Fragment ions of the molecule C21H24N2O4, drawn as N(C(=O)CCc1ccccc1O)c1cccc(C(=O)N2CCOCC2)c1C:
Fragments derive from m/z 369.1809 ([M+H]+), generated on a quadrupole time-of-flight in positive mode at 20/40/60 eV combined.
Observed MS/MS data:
peak_mz,Relative,Ion
369.181,100,C21H25N2O4+
282.113,90,C17H16NO3+
221.129,16,C12H17N2O2+
212.108,3,C14H14NO+
176.071,3,C10H10NO2+
149.060,6,C9H9O2+
148.076,4,C9H10NO+
147.068,4,C9H9NO+
134.061,62,C8H8NO+
121.065,22,C8H9O+
114.055,9,C5H8NO2+
107.049,49,C7H7O+
106.065,28,C7H8N+
79.054,9,C6H7+
77.039,10,C6H5+
70.029,6,C3H4NO+
CCS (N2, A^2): 189.9
